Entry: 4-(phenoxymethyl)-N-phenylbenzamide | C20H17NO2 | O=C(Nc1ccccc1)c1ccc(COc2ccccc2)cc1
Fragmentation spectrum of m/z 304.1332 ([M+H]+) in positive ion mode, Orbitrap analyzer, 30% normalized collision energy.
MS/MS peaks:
strong (>30%): 118.0410 [C8H6O+] 210.0915 [C14H12NO+] 211.0993 [C14H13NO+]
medium (5-30%): 182.0965 [C13H12N+] 211.0761 [C14H11O2+] 304.1341 [C20H18NO2+]
